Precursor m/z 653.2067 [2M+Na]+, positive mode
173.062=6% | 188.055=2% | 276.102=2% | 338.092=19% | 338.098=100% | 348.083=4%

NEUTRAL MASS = 315.1082
FORMULA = C15H16F3NO3
INSTRUMENT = Bruker timsTOF Pro 2
COLLISION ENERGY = 60 eV
CCS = 253.4
